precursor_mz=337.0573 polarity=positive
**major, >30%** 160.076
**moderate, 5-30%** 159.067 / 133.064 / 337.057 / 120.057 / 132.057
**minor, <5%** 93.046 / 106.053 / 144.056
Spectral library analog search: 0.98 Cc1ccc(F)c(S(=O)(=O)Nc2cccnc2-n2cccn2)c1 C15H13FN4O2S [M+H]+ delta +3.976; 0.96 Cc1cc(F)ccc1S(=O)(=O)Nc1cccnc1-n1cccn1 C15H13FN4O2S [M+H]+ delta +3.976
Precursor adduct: [M+H]+
Which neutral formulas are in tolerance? C9H22ClN2O3PS2 (+0.7 ppm), C14H10F2N4O2S (+2.3 ppm), C20H8N4S (+9.1 ppm), C13H18ClFN2OS2 (-9.8 ppm); 112 CHNOPSFCl formulas within 10 ppm
What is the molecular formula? C14H10F2N4O2S
Which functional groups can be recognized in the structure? sulfonamide, benzene ring, pyridine, pyrazole, aryl fluoride
Structure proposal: c1cnn(-c2ncccc2NS(=O)(=O)c2cc(F)cc(F)c2)c1
MS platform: Bruker timsTOF Pro 2
CE: stepped 20/40/60 eV
CCS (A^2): 165.9
